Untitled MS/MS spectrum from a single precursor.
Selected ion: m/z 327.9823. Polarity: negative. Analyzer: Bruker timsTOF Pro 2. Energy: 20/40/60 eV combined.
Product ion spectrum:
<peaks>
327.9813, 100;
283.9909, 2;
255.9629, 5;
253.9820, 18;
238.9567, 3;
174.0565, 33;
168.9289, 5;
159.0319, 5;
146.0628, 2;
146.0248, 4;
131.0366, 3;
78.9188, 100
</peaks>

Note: [M-H]- assumed; M = 327.9823 + 1.0073 = 328.9896 Da.
Elemental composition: C12H12BrNO5, -0.9 ppm, RDBE 7.
Assigned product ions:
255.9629 C9H7BrNO3-, loss of C3H4O2
253.9820 C10H9BrNO2-, loss of C2H2O3
174.0565 C10H8NO2-, loss of C2H3BrO3
168.9289 C6H2BrO-, loss of C6H9NO4
146.0248 C8H4NO2-, loss of C4H7BrO3
78.9188 Br-, loss of C12H11NO5; bromide
Structure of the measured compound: 2-[1-(7-bromo-1,3-dioxaindan-5-yl)-N-methylformamido]propanoic acid, C12H12BrNO5, CC(C(=O)O)N(C)C(=O)c1cc(Br)c2c(c1)OCO2.
